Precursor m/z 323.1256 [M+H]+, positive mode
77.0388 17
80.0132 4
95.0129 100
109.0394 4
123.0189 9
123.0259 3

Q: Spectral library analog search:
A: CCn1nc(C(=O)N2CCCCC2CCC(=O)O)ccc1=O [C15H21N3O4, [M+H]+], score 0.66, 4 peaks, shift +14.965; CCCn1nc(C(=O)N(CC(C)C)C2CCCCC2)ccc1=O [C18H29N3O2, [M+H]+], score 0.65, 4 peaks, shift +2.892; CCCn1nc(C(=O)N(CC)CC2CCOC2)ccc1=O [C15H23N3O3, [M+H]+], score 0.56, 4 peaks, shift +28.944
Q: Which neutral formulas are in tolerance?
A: C16H14N6O2 (+1.6 ppm), C13H18ClF3N4 (+3.5 ppm), C16H19FN2O2S (+9.9 ppm); 63 CHNOPSFCl formulas within 10 ppm
Q: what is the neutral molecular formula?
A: C16H14N6O2
Q: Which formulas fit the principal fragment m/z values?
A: 109.0394 C5H5N2O+; 80.0132 C4H2NO+; 77.0388 C6H5+
Q: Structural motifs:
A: benzene ring; pyrazole
Q: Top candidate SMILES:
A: c1(=O)ccc(-c2nc(-c3n[nH]c4ccccc34)no2)nn1CCC
Q: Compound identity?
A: 6-[3-(1H-indazol-3-yl)-1,2,4-oxadiazol-5-yl]-2-propyl-2,3-dihydropyridazin-3-one
Q: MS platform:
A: Bruker timsTOF Pro 2
Q: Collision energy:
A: 60 eV
Q: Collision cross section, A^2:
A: 177.1
